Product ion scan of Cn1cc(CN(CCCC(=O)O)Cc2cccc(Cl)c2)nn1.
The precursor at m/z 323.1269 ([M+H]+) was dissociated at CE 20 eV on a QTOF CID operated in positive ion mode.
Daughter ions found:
Strong, over 30%: 97.0770 295.1211 323.1259. Medium, 5 to 30%: 68.0492 125.0149 169.0984 170.1065 197.1024 228.0782 240.0779 295.1139.
